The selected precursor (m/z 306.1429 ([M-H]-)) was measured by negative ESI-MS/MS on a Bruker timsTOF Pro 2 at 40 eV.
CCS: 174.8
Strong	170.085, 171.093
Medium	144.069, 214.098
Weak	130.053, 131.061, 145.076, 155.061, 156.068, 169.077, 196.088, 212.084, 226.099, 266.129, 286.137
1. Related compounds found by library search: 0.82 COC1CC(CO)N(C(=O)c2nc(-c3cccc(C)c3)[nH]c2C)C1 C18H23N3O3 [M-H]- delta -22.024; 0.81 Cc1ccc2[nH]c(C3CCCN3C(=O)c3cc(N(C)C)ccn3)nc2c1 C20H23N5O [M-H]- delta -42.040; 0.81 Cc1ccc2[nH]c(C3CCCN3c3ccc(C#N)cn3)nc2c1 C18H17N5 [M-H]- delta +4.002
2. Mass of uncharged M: 307.1496
3. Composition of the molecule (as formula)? C16H19F2N3O
4. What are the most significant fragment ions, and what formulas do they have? 226.099 C13H12N3O-, 214.098 C12H12N3O-, 196.088 C12H10N3-, 171.093 C11H11N2-, 170.085 C11H10N2-, 169.077 C11H9N2-, 145.076 C9H9N2-, 144.069 C9H8N2-
5. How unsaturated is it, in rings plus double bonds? 8
6. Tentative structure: Cc1c(C(=O)NCCC(C)(F)F)ccc2cnc(C3CC3)n12
7. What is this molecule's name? 3-cyclopropyl-N-(3,3-difluorobutyl)-5-methylimidazo[1,5-a]pyridine-6-carboxamide
